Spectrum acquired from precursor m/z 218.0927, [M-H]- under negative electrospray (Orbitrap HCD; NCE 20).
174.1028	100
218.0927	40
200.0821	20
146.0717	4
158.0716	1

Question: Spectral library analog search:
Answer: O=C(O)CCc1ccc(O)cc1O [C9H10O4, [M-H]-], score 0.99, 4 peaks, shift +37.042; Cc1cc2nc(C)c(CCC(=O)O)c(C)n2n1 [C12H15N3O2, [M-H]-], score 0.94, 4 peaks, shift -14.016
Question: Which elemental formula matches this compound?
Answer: C11H13N3O2
Question: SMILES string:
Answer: Cc1nc2ccnn2c(C)c1CCC(=O)O
